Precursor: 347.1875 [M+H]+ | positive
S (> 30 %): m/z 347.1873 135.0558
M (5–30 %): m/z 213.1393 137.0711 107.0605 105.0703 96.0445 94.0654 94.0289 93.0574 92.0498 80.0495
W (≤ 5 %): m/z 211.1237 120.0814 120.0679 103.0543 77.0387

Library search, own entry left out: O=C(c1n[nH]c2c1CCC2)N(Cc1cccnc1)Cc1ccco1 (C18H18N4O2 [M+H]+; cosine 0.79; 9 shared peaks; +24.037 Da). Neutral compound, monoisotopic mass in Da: 346.1794. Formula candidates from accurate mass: C21H22N4O (+2.5 ppm), C13H26F4N4S (-3.5 ppm), C11H28FN4O5P (+6.0 ppm), C18H32ClO2P (-7.6 ppm); 43 CHNOPSFCl formulas within 10 ppm. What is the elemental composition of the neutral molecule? C21H22N4O. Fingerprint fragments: 77.0387 = phenyl. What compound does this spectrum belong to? 2,4-dimethyl-N-(2-phenylethyl)-N-[(pyridin-3-yl)methyl]pyrimidine-5-carboxamide. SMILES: Cc1ncc(C(=O)N(CCc2ccccc2)Cc2cccnc2)c(C)n1. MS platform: Bruker timsTOF Pro 2. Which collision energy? stepped 20/40/60 eV. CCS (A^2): 185.9.
